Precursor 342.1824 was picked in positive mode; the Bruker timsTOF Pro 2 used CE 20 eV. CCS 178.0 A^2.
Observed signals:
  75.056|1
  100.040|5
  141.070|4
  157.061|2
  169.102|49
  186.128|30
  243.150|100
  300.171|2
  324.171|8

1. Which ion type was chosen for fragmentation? [M+H]+
2. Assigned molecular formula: C19H23N3O3
3. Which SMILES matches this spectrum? CC(=O)NCC(=O)NCC(=O)NC(C)Cc1ccc2ccccc2c1
4. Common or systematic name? 2-acetamido-N-({[1-(naphthalen-2-yl)propan-2-yl]carbamoyl}methyl)acetamide
